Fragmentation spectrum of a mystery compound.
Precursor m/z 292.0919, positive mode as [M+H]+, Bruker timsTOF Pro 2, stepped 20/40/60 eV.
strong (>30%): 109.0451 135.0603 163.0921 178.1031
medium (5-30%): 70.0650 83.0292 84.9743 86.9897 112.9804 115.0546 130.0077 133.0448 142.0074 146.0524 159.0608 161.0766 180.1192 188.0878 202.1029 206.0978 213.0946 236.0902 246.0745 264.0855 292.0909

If [M+H]+ is correct, the neutral compound is 292.0919 - 1.0073 = 291.0846 Da.
Mass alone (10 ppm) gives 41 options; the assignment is C14H14FN3OS, error +1.6 ppm, RDBE 9.
Candidate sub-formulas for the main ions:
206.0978 C12H13FNO+, loss of C2H2N2S
178.1031 C11H13FN+, loss of C3H2N2OS
163.0921 C11H12F+, loss of C3H3N3OS
142.0074 C4H4N3OS+, loss of C10H11F
135.0603 C9H8F+, loss of C5H7N3OS
133.0448 C9H6F+, loss of C5H9N3OS
109.0451 C7H6F+, loss of C7H9N3OS; fluorobenzyl
Fragment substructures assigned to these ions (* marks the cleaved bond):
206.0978 *C(=O)N1CCCC1Cc1cccc(F)c1
178.1031 *N1CCCC1Cc1cccc(F)c1
163.0921 *CCCC(*)Cc1cccc(F)c1
142.0074 *CN(*)C(=O)c1csnn1
So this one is 4-{2-[(3-fluorophenyl)methyl]pyrrolidine-1-carbonyl}-1,2,3-thiadiazole, C14H14FN3OS, with SMILES c1(CC2CCCN2C(=O)c2csnn2)cccc(F)c1.
